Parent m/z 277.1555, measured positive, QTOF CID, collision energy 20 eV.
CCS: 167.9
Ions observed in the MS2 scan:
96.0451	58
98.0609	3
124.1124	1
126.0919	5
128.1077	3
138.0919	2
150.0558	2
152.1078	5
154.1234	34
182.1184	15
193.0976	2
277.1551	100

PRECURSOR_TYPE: [M+H]+. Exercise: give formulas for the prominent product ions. 182.1184 C10H16NO2+; 154.1234 C9H16NO+; 152.1078 C9H14NO+; 126.0919 C7H12NO+; 96.0451 C5H6NO+. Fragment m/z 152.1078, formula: C9H14NO+. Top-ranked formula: C15H20N2O3. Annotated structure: CC(Oc1cccnc1)C(=O)N1CCOCC1C1CC1.
